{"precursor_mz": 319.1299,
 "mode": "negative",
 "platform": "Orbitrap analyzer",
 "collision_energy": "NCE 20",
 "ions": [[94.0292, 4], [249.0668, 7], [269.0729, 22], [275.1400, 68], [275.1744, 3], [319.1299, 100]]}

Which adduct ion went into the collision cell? [M-H]-. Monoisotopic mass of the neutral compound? 320.1372. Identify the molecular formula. C16H20N2O5. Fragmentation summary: 275.1400 C15H19N2O3-, 94.0292 C5H4NO-. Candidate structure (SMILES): O=C(O)C1CCCN(C(=O)c2ccnc(OC3CCOC3)c2)C1.
